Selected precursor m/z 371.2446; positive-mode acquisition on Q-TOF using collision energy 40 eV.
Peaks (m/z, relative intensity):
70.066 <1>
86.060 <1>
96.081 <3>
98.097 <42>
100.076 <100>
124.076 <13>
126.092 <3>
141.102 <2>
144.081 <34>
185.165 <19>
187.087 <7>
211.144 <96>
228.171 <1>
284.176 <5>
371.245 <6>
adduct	[M+H]+
formula	C21H30N4O2
smiles	O=C(NCCc1c[nH]c2ccccc12)N1CCCC(CN2CCOCC2)C1
name	N-[2-(1H-indol-3-yl)ethyl]-3-[(morpholin-4-yl)methyl]piperidine-1-carboxamide
